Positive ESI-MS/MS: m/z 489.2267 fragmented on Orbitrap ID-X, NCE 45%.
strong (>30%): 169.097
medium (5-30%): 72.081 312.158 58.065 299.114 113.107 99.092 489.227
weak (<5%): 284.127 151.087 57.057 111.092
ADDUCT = [M+H]+
NEUTRAL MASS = 488.2206
FORMULA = C23H32N6O4S
CLASS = Benzene and substituted derivatives / Benzenesulfonamides
SMILES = CCCc1nc(C)c2c(=O)nc(-c3cc(S(=O)(=O)N4CCN(CC)CC4)ccc3OCC)[nH]n12
